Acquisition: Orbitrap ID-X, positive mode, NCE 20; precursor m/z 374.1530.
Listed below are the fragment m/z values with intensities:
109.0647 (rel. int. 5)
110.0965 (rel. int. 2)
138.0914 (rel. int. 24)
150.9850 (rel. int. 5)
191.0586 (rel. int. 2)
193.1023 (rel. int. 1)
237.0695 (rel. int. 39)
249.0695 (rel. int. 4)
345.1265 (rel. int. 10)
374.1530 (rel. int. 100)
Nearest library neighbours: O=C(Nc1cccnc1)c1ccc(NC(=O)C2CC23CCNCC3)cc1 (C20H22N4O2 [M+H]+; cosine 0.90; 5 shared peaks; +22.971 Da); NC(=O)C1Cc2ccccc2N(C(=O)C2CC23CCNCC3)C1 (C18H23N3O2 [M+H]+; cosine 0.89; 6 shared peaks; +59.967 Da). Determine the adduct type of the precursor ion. [M+H]+. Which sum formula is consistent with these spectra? C19H23N3O3S. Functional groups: amide; secondary amine; piperidine; piperazine; furan; thiophene. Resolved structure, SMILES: O=C(c1cc2occc2s1)N1CCN(C(=O)C2CC23CCNCC3)CC1.
